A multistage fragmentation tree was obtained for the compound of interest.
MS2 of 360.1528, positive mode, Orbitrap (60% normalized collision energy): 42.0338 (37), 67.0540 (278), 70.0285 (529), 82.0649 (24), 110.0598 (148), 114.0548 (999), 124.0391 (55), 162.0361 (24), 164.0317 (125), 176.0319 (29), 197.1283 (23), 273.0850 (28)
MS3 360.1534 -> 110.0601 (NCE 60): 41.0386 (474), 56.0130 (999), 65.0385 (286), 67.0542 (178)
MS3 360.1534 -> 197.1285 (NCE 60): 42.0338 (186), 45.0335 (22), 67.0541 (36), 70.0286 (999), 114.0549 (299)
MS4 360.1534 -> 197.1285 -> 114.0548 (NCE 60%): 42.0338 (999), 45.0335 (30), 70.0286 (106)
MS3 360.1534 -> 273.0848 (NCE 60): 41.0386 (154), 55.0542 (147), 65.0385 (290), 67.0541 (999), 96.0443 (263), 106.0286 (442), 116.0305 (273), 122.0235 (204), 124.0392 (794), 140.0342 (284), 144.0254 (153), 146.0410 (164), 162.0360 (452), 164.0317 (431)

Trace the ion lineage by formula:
C16H21F3N3O3+ -(C10H13F3N2O2)-> C6H8NO+
C16H21F3N3O3+ -(C6H4F3NO)-> C10H17N2O2+ -(C5H9N)-> C5H8NO2+
C16H21F3N3O3+ -(C4H9NO)-> C12H12F3N2O2+
- What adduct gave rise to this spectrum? [M+H]+
- Which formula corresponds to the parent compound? C16H20F3N3O3
- Any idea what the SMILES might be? c1ccc(C(F)(F)F)nc1OCC1CCN(C(=O)N2CCOCC2)C1
